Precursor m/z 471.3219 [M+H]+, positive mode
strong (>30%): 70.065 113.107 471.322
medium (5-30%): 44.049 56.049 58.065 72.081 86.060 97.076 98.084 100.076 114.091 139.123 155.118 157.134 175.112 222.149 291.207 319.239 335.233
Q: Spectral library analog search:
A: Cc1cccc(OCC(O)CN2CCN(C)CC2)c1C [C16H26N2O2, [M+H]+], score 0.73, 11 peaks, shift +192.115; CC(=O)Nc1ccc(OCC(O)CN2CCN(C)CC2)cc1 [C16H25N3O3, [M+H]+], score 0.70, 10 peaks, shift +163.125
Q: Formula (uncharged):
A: C28H42N2O4
Q: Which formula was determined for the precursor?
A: C28H43N2O4+
Q: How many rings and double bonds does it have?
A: 9
Q: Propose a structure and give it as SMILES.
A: Cc1cc(C)c(OCC(O)CN2CCN(CC(O)COc3c(C)cc(C)cc3C)CC2)c(C)c1
Q: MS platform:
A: Orbitrap ID-X
Q: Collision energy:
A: NCE 20/45/60 merged
